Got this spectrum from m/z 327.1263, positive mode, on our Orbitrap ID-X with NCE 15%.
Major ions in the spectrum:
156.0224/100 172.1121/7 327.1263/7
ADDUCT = [M+H]+
FORMULA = C17H18N4OS
FRAGMENTS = 172.1121 C12H14N+; 156.0224 C5H6N3OS+
SMILES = Cn1cnnc1SCC(=O)n1c2c(c3ccccc31)CCCC2
